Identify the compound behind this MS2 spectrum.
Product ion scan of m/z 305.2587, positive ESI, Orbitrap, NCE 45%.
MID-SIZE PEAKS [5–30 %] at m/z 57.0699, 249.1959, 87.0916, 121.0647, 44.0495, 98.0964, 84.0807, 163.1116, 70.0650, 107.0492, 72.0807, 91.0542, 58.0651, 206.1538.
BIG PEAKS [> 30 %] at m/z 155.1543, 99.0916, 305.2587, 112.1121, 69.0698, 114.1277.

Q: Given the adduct [M+H]+, what is the neutral mass? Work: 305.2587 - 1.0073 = 304.2514 Da.
Candidates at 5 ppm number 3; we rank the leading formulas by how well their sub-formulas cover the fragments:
C19H32N2O -0.1 ppm, 100%
C16H33FN2O2 -3.9 ppm, 85%
C12H29FN8 +4.9 ppm, 85%
Second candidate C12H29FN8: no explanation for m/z 121.0647. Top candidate C19H32N2O: C8H9O+.
Top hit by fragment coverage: C19H32N2O [-0.1 ppm, RDBE 5]
Main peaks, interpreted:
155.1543 C9H19N2+, loss of C10H14O
114.1277 C7H16N+, loss of C12H17NO
112.1121 C7H14N+, loss of C12H19NO
99.0916 C5H11N2+, loss of C14H22O
69.0698 C5H9+, loss of C14H24N2O
Substructures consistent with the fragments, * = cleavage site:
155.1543 *CCCCCN1CCNCC1
99.0916 *CN1CCNCC1
69.0698 *CCCCC*
The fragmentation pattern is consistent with CC(C)(C)c1ccccc1OCCCCCN1CCNCC1, formula C19H32N2O.
